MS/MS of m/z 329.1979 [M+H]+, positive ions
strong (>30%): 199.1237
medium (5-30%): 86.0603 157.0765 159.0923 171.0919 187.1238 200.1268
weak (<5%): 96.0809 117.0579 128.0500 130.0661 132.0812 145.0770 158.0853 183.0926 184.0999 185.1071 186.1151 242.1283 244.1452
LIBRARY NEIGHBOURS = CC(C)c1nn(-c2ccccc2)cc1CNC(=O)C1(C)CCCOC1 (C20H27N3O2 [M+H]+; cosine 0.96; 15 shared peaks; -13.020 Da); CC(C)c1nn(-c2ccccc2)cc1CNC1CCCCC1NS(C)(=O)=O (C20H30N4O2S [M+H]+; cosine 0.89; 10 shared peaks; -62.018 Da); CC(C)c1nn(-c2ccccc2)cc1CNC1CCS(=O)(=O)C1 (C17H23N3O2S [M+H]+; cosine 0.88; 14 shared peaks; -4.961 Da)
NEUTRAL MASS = 328.1899
FORMULA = C18H24N4O2
NAME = N-{[1-phenyl-3-(propan-2-yl)-1H-pyrazol-4-yl]methyl}morpholine-3-carboxamide
SMILES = CC(C)c1nn(-c2ccccc2)cc1CNC(=O)C1COCCN1
INSTRUMENT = Bruker timsTOF Pro 2
COLLISION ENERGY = 40 eV
CCS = 183.8
